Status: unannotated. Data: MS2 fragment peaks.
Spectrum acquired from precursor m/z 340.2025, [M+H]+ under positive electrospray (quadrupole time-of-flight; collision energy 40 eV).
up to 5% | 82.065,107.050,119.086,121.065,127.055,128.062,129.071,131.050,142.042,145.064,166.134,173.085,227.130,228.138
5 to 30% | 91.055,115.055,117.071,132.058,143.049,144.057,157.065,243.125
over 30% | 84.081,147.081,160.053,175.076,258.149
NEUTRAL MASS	339.1947
PRECURSOR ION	C20H26N3O2+
FRAGMENTS	258.149 C16H20NO2+, 175.076 C11H11O2+, 157.065 C11H9O+, 147.081 C10H11O+, 84.081 C5H10N+
DIAGNOSTIC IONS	91.055 = benzyl/tropylium
FORMULA	C20H25N3O2
RDBE	10
GROUPS	amide; methoxy; benzene ring; pyrrolidine; pyrazole
SMILES	COc1ccc(C2CC2C(=O)N2CCCC2Cn2cc(C)cn2)cc1
